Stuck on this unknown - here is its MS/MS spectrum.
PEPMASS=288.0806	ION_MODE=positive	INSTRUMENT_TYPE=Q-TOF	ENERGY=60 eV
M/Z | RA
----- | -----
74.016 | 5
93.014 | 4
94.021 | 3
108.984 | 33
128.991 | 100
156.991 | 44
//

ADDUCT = [M+H]+
FORMULA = C13H15ClFNO3
GROUPS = amide; alcohol; methoxy; benzene ring; pyrrolidine; aryl fluoride; aryl chloride
SMILES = Clc1c(F)cccc1C(=O)N1CC(OC)CC1CO
